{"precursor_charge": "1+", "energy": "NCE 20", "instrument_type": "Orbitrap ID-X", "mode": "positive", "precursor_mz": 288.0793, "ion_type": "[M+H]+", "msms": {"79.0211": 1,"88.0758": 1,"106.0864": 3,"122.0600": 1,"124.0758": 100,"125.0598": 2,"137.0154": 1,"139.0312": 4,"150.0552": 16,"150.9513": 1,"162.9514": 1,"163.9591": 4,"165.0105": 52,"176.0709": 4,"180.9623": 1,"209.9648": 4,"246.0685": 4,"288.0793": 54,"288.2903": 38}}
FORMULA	C16H14ClNO2
SMILES	COc1cccc(NC(=O)C=Cc2ccc(Cl)cc2)c1
